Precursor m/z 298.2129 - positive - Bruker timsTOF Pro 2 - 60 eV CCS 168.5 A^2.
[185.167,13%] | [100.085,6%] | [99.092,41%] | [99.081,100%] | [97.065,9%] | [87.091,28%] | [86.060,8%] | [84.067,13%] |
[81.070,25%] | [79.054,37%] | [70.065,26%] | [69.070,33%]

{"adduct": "[M+H]+", "neutral_mass": "297.2052", "formula": "C15H27N3O3", "rdbe": "4", "smiles": "CC(=O)NC(C)C(=O)N1CCN(CC2CCOCC2)CC1"}
